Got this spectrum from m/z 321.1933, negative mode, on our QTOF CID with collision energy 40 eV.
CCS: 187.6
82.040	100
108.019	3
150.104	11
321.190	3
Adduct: [M-H]-
Candidate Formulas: C16H26N4O3 (+0.3 ppm), C13H27FN4O4 (-3.3 ppm), C10H27N8O2P (+3.5 ppm), C16H29ClF2N2 (+5.7 ppm); 17 CHNOPSFCl formulas within 10 ppm
Formula: C16H26N4O3
Name: N-(1-cyclopentyl-1H-pyrazol-5-yl)-2-[(2S,4R)-2-(hydroxymethyl)-4-methoxypyrrolidin-1-yl]acetamide
Smiles: COC1CC(CO)N(CC(=O)Nc2ccnn2C2CCCC2)C1
